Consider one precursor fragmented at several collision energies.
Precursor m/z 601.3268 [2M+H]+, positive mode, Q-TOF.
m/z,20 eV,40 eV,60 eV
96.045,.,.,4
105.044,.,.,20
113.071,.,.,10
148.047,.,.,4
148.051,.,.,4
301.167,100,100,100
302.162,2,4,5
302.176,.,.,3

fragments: 301.167 C16H21N4O2+; 105.044 C6H5N2+
formula: C16H20N4O2
smiles: CC(C)(C)C(=O)N1CCCC1c1nc(-c2ccncc2)no1
